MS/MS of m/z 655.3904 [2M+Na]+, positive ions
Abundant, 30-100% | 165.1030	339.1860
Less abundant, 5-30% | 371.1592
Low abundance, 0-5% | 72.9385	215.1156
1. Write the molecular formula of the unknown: C16H24N6O
2. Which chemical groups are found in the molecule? amide; pyrrolidine; pyrazole
3. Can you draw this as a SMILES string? CCCCn1cc(C(=O)N2CCCC2c2n[nH]c(C)n2)c(C)n1
4. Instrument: Bruker timsTOF Pro 2
5. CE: 40 eV
6. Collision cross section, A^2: 258.4
